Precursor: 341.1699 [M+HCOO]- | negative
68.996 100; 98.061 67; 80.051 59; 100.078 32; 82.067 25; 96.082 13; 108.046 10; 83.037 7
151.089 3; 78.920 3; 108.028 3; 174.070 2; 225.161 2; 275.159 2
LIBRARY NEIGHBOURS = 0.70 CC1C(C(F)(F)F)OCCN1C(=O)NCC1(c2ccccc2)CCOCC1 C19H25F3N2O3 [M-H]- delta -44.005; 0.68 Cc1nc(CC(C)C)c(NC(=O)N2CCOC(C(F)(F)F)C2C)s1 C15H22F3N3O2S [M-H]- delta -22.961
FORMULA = C13H23F3N2O2
FRAGMENTS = 100.078 C5H10NO-; 98.061 C5H8NO-; 96.082 C6H10N-; 83.037 C4H5NO-; 82.067 C5H8N-; 80.051 C5H6N-; 68.996 CF3-
GROUPS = alcohol, urea, piperidine, trifluoromethyl
SMILES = CC(C)(C)CC(NC(=O)N1CCCC(O)C1)C(F)(F)F
INSTRUMENT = Bruker timsTOF Pro 2
COLLISION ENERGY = 60 eV
CCS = 172.2
